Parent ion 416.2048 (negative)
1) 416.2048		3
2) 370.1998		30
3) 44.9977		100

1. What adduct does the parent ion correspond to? [M+HCOO]-
2. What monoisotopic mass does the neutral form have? 371.2070
3. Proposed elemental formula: C18H25N7O2
4. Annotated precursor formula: C19H26N7O4-
5. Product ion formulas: 370.1998 C18H24N7O2-
6. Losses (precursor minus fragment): CH2O2 (formic acid from the adduct) to 370.1998
7. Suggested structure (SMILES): CC(CO)(CO)Cn1cnc2c(N3CCCC(c4ccn[nH]4)C3)ncnc21
8. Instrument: Orbitrap ID-X
9. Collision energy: 15% (normalized)
